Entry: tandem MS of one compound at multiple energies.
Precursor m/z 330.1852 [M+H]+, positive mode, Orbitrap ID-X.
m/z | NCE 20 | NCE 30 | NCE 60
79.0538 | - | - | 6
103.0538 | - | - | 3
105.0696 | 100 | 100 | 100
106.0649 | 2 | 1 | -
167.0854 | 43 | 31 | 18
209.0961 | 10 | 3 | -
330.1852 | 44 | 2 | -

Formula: C23H23NO
Smiles: Cc1ccc(CNC(=O)CC(c2ccccc2)c2ccccc2)cc1
Name: N-[(4-methylphenyl)methyl]-3,3-diphenylpropanamide
